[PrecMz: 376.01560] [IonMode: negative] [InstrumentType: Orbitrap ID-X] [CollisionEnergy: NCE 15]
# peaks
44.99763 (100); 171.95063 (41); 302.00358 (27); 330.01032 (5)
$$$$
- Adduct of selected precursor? [M+HCOO]-
- What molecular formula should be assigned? C12H10BrN7
- Annotated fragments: 330.01032 C12H9BrN7-
- Losses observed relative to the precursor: CH2O2 (formic acid from the adduct) to 330.01032
- Canonical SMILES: Brc1cnc(NCc2cn(-c3ccncc3)nn2)nc1
